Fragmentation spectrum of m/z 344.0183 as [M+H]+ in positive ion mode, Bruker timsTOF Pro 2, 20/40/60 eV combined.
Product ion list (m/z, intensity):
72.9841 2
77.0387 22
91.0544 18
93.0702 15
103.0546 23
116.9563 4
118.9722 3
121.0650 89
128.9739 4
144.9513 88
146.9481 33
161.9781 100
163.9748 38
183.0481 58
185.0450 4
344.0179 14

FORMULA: C14H14ClNO3S2
SMILES: CC(NC(=O)c1sccc1Cl)c1ccc(S(C)(=O)=O)cc1
